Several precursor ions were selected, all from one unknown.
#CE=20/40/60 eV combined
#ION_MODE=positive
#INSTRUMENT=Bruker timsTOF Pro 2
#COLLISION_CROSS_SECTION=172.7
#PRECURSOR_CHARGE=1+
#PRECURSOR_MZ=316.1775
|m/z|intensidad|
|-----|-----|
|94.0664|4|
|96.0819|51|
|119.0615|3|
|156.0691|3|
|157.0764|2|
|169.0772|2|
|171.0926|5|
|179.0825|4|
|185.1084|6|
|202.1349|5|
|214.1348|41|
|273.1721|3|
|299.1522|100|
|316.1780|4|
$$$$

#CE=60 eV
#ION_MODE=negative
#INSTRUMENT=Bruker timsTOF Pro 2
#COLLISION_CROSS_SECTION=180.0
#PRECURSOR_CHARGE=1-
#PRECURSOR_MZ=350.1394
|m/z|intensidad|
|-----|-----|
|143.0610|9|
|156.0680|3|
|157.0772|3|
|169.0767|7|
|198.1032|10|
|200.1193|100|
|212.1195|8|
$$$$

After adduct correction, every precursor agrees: 315.1702 from 316.1775 as [M+H]+, 315.1700 from 350.1394 as [M+Cl]-.
- MolecularFormula: C16H21N5O2
- Which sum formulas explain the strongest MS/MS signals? from the [M+H]+ precursor, 299.1522 C16H19N4O2+, 214.1348 C13H16N3+, 202.1349 C12H16N3+, 185.1084 C12H13N2+, 96.0819 C6H10N+
- Structure, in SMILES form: NC(=O)NC(=O)CCN1CCC(c2nc3ccccc3[nH]2)CC1
